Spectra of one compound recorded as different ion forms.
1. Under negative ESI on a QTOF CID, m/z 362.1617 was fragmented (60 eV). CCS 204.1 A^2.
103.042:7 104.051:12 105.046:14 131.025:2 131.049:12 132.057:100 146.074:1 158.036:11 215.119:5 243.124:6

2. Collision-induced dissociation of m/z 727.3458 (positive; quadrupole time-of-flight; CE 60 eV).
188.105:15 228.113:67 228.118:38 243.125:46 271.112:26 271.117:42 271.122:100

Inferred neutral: 363.1690 from 362.1617 as [M-H]-, 363.1693 from 727.3458 as [2M+H]+
formula: C20H21N5O2
fragments: from the [2M+H]+ precursor, 243.125 C13H15N4O+, 228.113 C13H14N3O+
smiles: O=C(Nc1ccc2[nH]ncc2c1)C1CCCN(C(=O)Nc2ccccc2)C1
